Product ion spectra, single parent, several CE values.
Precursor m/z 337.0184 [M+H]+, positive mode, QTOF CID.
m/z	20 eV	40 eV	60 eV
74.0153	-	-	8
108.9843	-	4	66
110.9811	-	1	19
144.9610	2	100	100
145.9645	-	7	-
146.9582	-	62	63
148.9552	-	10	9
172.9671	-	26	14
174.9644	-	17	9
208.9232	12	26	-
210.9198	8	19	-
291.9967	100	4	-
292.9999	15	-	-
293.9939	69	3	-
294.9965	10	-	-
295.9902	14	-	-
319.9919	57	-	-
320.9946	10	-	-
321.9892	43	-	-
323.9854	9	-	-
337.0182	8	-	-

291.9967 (C11H12Cl2NO2S+) dominates at low energy and 144.9610 (C6H3Cl2+) at high energy.
Formula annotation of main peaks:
319.9919 C12H12Cl2NO3S+, 291.9967 C11H12Cl2NO2S+, 208.9232 C6H3Cl2O2S+, 144.9610 C6H3Cl2+, 108.9843 C6H2Cl+
Suggest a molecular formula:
C12H14Cl2N2O3S
Structure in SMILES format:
CC1CN(S(=O)(=O)c2ccc(Cl)c(Cl)c2)CC1C(N)=O
